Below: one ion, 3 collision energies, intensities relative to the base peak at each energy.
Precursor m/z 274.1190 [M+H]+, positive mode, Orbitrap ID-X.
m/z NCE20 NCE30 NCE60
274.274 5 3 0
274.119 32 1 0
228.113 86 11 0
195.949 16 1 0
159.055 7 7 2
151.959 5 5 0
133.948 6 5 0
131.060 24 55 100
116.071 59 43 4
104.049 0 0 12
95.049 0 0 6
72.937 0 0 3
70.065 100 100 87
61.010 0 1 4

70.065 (C4H8N+) rules the low-energy spectrum, and 131.060 (C8H7N2+) rules the high-energy one.
Which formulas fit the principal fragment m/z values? 228.113 C13H14N3O+; 131.060 C8H7N2+; 116.071 C5H10NO2+; 70.065 C4H8N+. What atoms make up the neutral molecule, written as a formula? C14H15N3O3. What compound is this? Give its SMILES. O=C(O)C1CCCN1C(=O)Cc1[nH]nc2ccccc12.
